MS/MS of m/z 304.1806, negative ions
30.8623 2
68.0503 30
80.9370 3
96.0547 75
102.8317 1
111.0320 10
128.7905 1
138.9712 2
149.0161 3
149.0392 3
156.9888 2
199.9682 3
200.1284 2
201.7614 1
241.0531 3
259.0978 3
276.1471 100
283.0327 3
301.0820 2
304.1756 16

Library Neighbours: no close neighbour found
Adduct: [M-H]-
Formula: C15H23N5O2
Fragments: 276.1471 C13H18N5O2-, 111.0320 C3H3N4O-, 68.0503 C4H6N-
Neutral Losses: C2H4 (ethylene) to 276.1471
Smiles: CCn1nncc1C(=O)NC1CC(=O)N(C2CCCCC2)C1
Instrument: Bruker timsTOF Pro 2
Collision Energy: 40 eV
Ccs: 190.7
